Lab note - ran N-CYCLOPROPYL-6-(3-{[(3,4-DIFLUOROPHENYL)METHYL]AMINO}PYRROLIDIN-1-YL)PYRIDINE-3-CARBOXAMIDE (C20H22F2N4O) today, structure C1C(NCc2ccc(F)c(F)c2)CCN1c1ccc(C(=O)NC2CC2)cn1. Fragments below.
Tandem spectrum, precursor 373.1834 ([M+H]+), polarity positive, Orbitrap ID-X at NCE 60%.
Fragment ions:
big peaks, above 30% of base peak	127.0350 [C7H5F2+] / 190.0972 [C10H12N3O+]
mid-size peaks, 5-30%	133.0393 [C7H5N2O+] / 145.0756 [C9H9N2+] / 146.0835 [C9H10N2+] / 162.0658 [C8H8N3O+] / 173.0708 [C10H9N2O+] / 230.1285 [C13H16N3O+]
